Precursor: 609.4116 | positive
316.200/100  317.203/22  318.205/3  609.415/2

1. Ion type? [2M+Na]+
2. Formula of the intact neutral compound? C16H27N3O2
3. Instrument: Bruker timsTOF Pro 2
4. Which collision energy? 20 eV
5. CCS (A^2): 250.3
